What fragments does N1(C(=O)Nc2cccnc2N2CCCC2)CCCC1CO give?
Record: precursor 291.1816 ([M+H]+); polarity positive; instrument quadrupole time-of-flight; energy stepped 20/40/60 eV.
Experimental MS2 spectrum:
ms2:
  102.092: 87  # C5H12NO+
  120.056: 117  # C6H6N3+
  136.051: 85  # C6H6N3O+
  148.051: 331  # C7H6N3O+
  164.119: 29  # C9H14N3+
  188.083: 71  # C10H10N3O+
  190.098: 999  # C10H12N3O+
  291.182: 179  # C15H23N4O2+
